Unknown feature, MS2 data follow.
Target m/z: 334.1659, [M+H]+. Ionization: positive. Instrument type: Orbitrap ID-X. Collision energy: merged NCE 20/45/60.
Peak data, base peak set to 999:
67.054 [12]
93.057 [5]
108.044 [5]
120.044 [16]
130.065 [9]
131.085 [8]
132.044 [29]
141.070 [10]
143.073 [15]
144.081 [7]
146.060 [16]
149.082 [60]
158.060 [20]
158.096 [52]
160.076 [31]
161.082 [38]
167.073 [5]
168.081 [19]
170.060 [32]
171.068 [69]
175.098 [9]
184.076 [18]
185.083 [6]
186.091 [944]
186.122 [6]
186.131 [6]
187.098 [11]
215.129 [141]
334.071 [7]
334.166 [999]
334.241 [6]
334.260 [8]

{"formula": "C19H19N5O", "smiles": "Cn1c(N2CCCC(c3nc4ccccc4o3)C2)nc2cccnc21", "name": "2-(1-{3-methyl-3H-imidazo[4,5-b]pyridin-2-yl}piperidin-3-yl)-1,3-benzoxazole"}
